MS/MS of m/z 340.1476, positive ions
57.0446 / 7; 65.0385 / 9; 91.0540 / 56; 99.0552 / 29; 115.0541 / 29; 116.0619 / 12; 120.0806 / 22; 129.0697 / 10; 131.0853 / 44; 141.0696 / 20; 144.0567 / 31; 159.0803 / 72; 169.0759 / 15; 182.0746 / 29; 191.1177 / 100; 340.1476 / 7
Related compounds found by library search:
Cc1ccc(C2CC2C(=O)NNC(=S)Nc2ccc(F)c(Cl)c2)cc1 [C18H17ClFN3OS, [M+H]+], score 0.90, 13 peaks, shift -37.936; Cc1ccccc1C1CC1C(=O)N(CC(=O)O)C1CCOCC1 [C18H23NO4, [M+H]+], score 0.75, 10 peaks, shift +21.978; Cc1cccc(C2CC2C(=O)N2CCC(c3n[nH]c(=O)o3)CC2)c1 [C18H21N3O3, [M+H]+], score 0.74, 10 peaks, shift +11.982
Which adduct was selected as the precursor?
[M+H]+
Mass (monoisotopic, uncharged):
339.1405
Which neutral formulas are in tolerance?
C9H19F2N9OS (+0.6 ppm), C19H21N3OS (-0.6 ppm), C11H23ClFN7S (-1.5 ppm), C10H21F4N3O5 (-4.2 ppm), C12H23F5NO2P (+4.9 ppm); 24 CHNOPSFCl formulas within 5 ppm
Write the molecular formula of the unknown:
C19H21N3OS
Deduce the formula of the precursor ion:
C19H22N3OS+
Exercise: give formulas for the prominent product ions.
191.1177 C11H15N2O+; 182.0746 C8H12N3S+; 159.0803 C11H11O+; 144.0567 C10H8O+; 131.0853 C10H11+; 115.0541 C9H7+; 99.0552 C4H7N2O+; 91.0540 C7H7+
Present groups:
amide, benzene ring
SMILES:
Cc1ccc(C2CC2C(=O)NNC(=S)NCc2ccccc2)cc1
Instrument:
Orbitrap ID-X, MSn scans merged into one pseudo-MS2
Energy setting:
merged NCE 15/20/40/60
